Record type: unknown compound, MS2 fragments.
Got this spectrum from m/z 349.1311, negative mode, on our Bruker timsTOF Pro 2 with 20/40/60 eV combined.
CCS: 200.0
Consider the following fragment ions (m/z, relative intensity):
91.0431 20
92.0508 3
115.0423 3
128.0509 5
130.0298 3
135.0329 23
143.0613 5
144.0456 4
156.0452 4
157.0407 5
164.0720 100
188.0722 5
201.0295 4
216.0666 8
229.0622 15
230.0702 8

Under [M-H]-, neutral M equals 349.1311 + 1.0073 = 350.1384 Da.
With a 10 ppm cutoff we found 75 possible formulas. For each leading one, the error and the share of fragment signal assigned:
C12H18N10OS -0.6 ppm, 100%
C19H18N4O3 +1.4 ppm, 100%
C17H23N2O4P -3.3 ppm, 100%
C14H19ClN8O +3.8 ppm, 100%
Fragment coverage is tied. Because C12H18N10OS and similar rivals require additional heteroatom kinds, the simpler C19H18N4O3 is chosen (+1.4 ppm; RDBE 13).
Here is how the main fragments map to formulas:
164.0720 C9H10NO2-, loss of C10H7N3O
144.0456 C9H6NO-, loss of C10H11N3O2
143.0613 C9H7N2-, loss of C10H10N2O3
92.0508 C6H6N-, loss of C13H11N3O3
91.0431 C6H5N-, loss of C13H12N3O3
Possible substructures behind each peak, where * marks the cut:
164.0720 *Nc1ccc(C(=O)OCC)cc1
92.0508 *Nc1ccc(*)cc1
91.0431 *Nc1ccc(*)cc1
Confirmed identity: ethyl 4-(1-benzyl-1H-1,2,3-triazole-4-amido)benzoate, C19H18N4O3, c1cccc(Cn2cc(C(=O)Nc3ccc(C(=O)OCC)cc3)nn2)c1
